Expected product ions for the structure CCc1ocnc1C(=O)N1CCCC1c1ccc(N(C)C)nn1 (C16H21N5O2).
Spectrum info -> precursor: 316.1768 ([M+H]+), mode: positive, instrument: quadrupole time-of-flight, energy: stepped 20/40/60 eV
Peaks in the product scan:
- > 30 %: 316.178, 176.119
- 5–30 %: 174.104, 161.096, 160.088, 133.079, 131.062, 124.040
- ≤ 5 %: 106.066, 91.055
